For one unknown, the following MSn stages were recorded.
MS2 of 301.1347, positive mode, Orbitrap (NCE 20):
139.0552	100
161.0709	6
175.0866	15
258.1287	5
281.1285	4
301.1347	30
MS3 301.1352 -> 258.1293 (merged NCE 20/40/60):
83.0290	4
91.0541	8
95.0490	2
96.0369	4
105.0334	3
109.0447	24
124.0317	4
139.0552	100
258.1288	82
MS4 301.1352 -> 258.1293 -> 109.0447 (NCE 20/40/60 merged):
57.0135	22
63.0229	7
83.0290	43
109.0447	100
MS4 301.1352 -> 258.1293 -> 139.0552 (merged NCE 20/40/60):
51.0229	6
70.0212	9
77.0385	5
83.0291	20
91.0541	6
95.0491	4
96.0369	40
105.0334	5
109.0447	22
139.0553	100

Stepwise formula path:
C17H18FN2O2+ -(CHNO)-> C16H17FNO+ -(C9H11NO)-> C7H6F+
C17H18FN2O2+ -(CHNO)-> C16H17FNO+ -(C8H9N)-> C8H8FO+
PRECURSOR_TYPE:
[M+H]+
Which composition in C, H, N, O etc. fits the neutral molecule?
C17H17FN2O2
Which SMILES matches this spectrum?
c1cc(CNc2ccc3c(c2)C(=O)NCC3)c(F)c(OC)c1
Give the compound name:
7-{[(2-fluoro-3-methoxyphenyl)methyl]amino}-1,2,3,4-tetrahydroisoquinolin-1-one
